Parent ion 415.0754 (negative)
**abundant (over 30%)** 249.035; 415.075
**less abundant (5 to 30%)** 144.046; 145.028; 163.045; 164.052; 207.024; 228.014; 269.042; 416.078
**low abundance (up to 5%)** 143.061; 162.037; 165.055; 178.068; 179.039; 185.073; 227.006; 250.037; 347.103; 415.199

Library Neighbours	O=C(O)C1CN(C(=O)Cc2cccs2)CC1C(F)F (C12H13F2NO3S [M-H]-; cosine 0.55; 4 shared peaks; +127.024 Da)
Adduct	[M-H]-
Formula	C18H16F4N2O3S
Rdbe	10
Smiles	S(=O)(=O)(NC(C)c1ccccc1C(F)(F)F)c1cc2c(cc1F)NC(=O)CC2
Instrument	Bruker timsTOF Pro 2
Collision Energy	20/40/60 eV combined
Ccs	182.3
